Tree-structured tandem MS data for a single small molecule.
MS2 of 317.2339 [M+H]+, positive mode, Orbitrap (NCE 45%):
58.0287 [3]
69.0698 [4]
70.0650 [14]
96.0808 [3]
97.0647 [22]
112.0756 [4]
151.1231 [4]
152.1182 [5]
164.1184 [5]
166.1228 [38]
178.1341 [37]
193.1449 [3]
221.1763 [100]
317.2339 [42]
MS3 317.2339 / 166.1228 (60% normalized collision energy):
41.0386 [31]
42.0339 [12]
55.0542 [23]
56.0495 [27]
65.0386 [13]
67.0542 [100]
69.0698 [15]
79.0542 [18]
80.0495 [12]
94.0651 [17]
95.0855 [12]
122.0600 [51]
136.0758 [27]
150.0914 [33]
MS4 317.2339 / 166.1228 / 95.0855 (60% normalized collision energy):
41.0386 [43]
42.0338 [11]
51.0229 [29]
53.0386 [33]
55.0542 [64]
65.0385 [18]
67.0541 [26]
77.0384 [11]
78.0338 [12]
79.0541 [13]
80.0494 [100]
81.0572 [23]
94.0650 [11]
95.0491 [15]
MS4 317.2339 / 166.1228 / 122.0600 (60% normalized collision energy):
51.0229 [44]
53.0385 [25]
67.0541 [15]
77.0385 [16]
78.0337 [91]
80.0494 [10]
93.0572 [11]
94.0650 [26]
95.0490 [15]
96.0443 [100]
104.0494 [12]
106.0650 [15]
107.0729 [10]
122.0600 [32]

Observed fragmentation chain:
C18H29N4O+, minus C8H13N3 gives C10H16NO+, minus C3H8 gives C7H8NO+
1. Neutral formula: C18H28N4O
2. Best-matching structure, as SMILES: Cc1cc(N2CCN(C(=O)C3CC3(C)C)CC2)nc(C(C)C)n1
